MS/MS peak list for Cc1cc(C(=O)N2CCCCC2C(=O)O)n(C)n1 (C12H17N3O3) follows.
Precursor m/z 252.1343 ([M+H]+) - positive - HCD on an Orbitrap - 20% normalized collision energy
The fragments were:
# High, > 30 %
252.1341
# Mid, 5–30 %
123.0552
# Low, ≤ 5 %
84.0806
